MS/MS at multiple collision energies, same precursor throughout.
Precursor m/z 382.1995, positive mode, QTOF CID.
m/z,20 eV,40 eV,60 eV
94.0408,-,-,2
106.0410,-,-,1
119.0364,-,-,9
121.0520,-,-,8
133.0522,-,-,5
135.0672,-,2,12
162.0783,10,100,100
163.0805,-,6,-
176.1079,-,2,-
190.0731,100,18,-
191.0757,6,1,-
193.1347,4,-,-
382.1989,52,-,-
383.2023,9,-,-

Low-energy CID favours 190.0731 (C8H8N5O+), whereas high-energy CID favours 162.0783 (C7H8N5+).
Q: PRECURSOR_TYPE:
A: [M+H]+
Q: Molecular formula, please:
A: C19H23N7O2
Q: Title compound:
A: N-[1-(2-methoxyphenyl)pyrrolidin-3-yl]-2-[methyl(7H-purin-6-yl)amino]acetamide
Q: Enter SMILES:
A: COc1ccccc1N1CCC(NC(=O)CN(C)c2ncnc3nc[nH]c23)C1
